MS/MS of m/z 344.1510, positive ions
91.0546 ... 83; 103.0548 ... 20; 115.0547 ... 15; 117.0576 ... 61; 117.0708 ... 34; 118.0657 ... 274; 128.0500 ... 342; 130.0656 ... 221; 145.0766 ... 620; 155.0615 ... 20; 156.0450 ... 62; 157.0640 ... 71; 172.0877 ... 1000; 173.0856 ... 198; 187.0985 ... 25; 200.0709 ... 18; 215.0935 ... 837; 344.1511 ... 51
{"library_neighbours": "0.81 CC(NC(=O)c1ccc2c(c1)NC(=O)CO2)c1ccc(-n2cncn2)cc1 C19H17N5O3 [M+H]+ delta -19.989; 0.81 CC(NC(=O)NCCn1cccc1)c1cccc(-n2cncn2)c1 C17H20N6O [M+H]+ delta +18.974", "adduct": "[M+H]+", "candidate_formulas": "C12H19ClFN9 (+0.4 ppm), C20H17N5O (+1.2 ppm), C10H26N5O4PS (-1.7 ppm), C13H22N5O4P (+8.1 ppm), C12H18FN7O4 (+9.6 ppm); 50 CHNOPSFCl formulas within 10 ppm", "formula": "C20H17N5O", "diagnostic_ions": "91.0546 = benzyl/tropylium", "groups": "amide, benzene ring, pyridine", "smiles": "CC(NC(=O)c1ccc2ccccc2n1)c1ccc(-n2cncn2)cc1", "name": "N-{1-[4-(1H-1,2,4-triazol-1-yl)phenyl]ethyl}quinoline-2-carboxamide", "instrument": "Bruker timsTOF Pro 2", "collision_energy": "40 eV", "ccs": "199.8"}
